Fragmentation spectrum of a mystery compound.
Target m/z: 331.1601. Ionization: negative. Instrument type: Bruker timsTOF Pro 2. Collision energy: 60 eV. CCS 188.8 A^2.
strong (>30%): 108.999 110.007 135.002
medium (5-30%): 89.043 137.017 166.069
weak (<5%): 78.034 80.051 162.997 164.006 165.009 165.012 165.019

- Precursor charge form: [M-H]-
- Neutral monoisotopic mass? 332.1671
- Best-matching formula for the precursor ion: C17H23N4OS-
- Which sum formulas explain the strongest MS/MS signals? 166.069 C9H12NS-; 162.997 C7H3N2OS-; 137.017 C6H5N2S-; 135.002 C6H3N2S-; 110.007 C5H4NS-; 108.999 C5H3NS-; 89.043 C4H9S-
- Formula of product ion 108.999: C5H3NS-
- The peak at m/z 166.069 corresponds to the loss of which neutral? C8H11N3O
- what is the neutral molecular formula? C17H24N4OS
- How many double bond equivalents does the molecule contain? 8
- List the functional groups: nitrile, urea, thioether, pyridine, piperidine
- Which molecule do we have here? N-{[2-(tert-butylsulfanyl)pyridin-4-yl]methyl}-4-cyanopiperidine-1-carboxamide
- Structure, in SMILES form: C1CC(C#N)CCN1C(=O)NCc1ccnc(SC(C)(C)C)c1
